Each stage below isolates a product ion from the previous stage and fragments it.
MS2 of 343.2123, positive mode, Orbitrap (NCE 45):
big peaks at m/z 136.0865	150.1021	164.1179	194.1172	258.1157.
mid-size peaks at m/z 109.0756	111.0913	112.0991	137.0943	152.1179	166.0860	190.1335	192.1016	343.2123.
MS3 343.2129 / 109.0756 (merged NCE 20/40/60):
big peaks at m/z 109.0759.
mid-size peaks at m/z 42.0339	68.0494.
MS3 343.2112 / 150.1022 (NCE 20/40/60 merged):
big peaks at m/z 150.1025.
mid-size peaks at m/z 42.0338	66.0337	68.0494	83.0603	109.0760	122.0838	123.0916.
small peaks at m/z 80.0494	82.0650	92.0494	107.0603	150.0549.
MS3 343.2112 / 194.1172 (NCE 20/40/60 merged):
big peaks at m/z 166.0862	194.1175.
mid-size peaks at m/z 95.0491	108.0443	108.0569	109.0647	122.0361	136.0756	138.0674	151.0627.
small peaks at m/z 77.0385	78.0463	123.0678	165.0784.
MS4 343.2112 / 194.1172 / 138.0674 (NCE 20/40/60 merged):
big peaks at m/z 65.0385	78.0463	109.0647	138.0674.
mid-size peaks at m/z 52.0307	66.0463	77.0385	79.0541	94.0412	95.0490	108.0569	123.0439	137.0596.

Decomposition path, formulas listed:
C19H27N4O2+, minus C13H18N2O2 gives C6H9N2+
C19H27N4O2+, minus C11H15NO2 gives C8H12N3+
C19H27N4O2+, minus C8H11N3 gives C11H16NO2+, minus C3H6N gives C8H10O2+
What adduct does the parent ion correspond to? [M+H]+
What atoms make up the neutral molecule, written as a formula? C19H26N4O2
Write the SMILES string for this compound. COc1cc(OC)cc(N2CCCN(c3cc(C)nc(C)n3)CC2)c1
